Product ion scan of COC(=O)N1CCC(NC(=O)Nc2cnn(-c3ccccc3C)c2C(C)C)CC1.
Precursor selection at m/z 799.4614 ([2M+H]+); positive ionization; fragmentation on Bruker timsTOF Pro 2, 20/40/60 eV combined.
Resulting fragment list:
small peaks [up to 5%]: 142.086 [C7H12NO2+]
mid-size peaks [5 to 30%]: 242.128 [C14H16N3O+]
big peaks [over 30%]: 216.150 [C13H18N3+], 400.235 [C21H30N5O3+]
